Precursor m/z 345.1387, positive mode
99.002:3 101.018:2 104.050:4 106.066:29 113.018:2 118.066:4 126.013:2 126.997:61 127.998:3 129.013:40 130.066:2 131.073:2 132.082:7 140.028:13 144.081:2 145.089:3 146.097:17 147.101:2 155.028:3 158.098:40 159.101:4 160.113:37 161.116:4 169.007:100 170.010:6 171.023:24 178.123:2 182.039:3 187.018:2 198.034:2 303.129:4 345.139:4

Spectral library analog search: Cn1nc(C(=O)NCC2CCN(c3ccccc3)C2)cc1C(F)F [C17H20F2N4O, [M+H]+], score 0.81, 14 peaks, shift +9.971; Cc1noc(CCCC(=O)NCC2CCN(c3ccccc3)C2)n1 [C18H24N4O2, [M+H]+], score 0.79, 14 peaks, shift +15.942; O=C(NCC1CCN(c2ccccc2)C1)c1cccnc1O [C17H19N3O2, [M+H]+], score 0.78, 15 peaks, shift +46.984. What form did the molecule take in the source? [M+H]+. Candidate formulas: C17H20N4O2S (+2.1 ppm), C16H22ClFN2O3 (+3.3 ppm), C9H25ClN8S2 (-5.2 ppm), C14H30ClO3PS (-8.0 ppm), C15H19F3N4S (+9.2 ppm); 74 CHNOPSFCl formulas within 10 ppm. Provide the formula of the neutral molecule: C17H20N4O2S. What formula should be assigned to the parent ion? C17H21N4O2S+. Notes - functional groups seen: amide; aniline nitrogen; benzene ring; pyrrolidine; thiazole. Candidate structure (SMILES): CC(=O)Nc1nc(C(=O)NCC2CCN(c3ccccc3)C2)cs1. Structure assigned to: 2-acetamido-N-[(1-phenylpyrrolidin-3-yl)methyl]-1,3-thiazole-4-carboxamide. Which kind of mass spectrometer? Bruker timsTOF Pro 2. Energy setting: 40 eV. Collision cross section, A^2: 184.1.
